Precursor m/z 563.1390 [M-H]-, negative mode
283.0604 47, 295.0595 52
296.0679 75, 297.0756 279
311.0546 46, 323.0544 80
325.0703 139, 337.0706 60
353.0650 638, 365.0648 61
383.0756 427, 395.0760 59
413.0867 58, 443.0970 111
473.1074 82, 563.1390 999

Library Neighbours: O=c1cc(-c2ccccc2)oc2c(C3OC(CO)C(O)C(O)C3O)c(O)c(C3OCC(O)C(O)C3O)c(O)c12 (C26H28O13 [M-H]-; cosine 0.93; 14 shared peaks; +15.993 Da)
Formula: C26H28O14
Class: Phenylpropanoids and polyketides > Flavonoids > Flavonoid glycosides
Np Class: Shikimates and Phenylpropanoids / Flavonoids
Groups: phenol, alcohol, benzene ring
Smiles: O=c1cc(-c2ccc(O)cc2)oc2c(C3OCC(O)C(O)C3O)c(O)c(C3OC(CO)C(O)C(O)C3O)c(O)c12
Name: Schaftoside
Reported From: Passiflora incarnata, Vitex polygama and others
Instrument: Orbitrap ID-X, MSn scans merged into one pseudo-MS2
Collision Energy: merged NCE 20/40/45/60
